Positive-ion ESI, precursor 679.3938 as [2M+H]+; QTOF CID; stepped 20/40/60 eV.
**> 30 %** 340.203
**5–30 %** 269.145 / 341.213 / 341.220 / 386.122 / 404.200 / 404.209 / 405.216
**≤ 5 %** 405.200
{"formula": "C20H25N3O2"}
